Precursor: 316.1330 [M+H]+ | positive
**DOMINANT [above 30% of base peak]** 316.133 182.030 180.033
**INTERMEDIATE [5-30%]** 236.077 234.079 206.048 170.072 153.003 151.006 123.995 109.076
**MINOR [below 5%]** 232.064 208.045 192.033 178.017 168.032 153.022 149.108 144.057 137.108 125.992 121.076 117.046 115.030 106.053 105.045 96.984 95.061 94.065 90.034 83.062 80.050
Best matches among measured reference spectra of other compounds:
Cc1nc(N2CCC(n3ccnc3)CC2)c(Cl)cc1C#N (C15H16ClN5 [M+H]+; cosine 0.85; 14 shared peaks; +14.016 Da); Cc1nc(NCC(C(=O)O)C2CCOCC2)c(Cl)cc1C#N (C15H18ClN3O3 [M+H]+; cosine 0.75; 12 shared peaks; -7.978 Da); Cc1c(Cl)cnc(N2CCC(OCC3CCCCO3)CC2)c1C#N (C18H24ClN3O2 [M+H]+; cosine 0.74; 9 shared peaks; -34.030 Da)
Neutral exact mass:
315.1251
Which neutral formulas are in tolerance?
C13H18F5NO2 (-0.1 ppm), C16H18ClN5 (+2.1 ppm), C9H14F5N7 (+8.4 ppm), C13H18FN3O5 (+8.5 ppm); 46 CHNOPSFCl formulas within 10 ppm
So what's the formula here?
C16H18ClN5
Fragment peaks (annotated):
234.079 C12H13ClN3+; 206.048 C10H9ClN3+; 180.033 C8H7ClN3+; 170.072 C10H8N3+; 151.006 C7H4ClN2+; 123.995 C6H3ClN+; 121.076 C7H9N2+; 109.076 C6H9N2+
Which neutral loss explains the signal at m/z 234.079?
C4H6N2
Suggested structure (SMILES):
Cc1nc(N2CCC(c3cnn(C)c3)CC2)c(Cl)cc1C#N
Instrument:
Bruker timsTOF Pro 2
Energy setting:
stepped 20/40/60 eV
CCS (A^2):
177.6
